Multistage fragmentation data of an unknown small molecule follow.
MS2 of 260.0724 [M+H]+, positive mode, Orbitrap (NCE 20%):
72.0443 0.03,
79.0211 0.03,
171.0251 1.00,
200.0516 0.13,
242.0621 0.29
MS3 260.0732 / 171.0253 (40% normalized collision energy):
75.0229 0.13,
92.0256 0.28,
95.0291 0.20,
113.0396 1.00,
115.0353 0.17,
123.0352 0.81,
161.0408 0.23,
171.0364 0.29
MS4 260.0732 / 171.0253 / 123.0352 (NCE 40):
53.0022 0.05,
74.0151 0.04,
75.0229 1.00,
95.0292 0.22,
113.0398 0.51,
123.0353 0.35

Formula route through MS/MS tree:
C11H12F2NO4+, minus C3H7NO2 gives C8H5F2O2+
Q: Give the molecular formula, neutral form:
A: C11H11F2NO4
Q: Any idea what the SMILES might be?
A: O=C(O)CCNC(=O)c1cccc(OC(F)F)c1
